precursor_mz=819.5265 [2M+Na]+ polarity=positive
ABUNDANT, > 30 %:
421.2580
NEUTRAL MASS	398.2682
FORMULA	C23H34N4O2
FRAGMENTS	421.2580 C23H34N4NaO2+
INSTRUMENT	Bruker timsTOF Pro 2
COLLISION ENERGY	40 eV
CCS	288.1
